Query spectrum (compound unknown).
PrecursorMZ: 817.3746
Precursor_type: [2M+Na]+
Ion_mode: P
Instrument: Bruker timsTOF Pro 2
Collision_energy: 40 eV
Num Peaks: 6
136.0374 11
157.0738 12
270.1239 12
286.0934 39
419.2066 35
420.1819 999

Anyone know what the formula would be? C21H24FN5O2. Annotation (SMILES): Cc1ccc(-c2noc(CCC(=O)N(C)C3CCCc4c3cnn4C)n2)cc1F.
